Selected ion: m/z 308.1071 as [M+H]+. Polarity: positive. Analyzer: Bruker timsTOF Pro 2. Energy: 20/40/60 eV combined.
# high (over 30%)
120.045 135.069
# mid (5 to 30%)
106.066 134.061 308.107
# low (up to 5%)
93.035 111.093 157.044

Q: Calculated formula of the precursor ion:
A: C14H18N3O3S+
Q: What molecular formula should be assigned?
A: C14H17N3O3S
Q: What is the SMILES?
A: CC(C)n1cnc(S(=O)(=O)N2CCOc3ccccc32)c1
